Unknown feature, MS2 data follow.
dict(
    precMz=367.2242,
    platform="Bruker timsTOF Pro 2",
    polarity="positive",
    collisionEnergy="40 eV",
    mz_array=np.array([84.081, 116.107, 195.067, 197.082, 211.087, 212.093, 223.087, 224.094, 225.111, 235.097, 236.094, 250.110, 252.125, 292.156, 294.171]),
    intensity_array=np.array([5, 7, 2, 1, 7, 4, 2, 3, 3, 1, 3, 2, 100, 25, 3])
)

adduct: [M+H]+
neutral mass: 366.2168
precursor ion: C20H27N6O+
fragments: 292.156 C17H18N5+, 252.125 C14H14N5+, 236.094 C13H10N5+, 224.094 C12H10N5+, 212.093 C11H10N5+, 116.107 C6H14NO+, 84.081 C5H10N+
formula: C20H26N6O
rdbe: 11
groups: methoxy; tertiary amine; aniline nitrogen; benzene ring; piperazine; imidazole; pyrimidine
smiles: COCCN1C(C)CN(c2ncnc3c2ncn3-c2ccccc2)CC1C
